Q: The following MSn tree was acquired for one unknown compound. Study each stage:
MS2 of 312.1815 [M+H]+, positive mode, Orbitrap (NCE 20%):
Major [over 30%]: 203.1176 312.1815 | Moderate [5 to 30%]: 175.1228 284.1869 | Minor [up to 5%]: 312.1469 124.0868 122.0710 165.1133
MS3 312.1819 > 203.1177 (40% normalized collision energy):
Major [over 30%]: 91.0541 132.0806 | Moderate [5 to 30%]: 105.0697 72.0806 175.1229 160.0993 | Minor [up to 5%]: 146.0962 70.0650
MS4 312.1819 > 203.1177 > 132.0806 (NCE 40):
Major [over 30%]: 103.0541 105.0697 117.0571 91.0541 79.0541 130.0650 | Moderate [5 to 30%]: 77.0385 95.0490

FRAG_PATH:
C17H22N5O+ -(C5H7N3)-> C12H15N2O+ -(C3H5NO)-> C9H10N+
Q: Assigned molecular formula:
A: C17H21N5O
Q: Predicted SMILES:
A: O=C1CN(Cc2nnc3n2CCC3)CCN1Cc1ccccc1
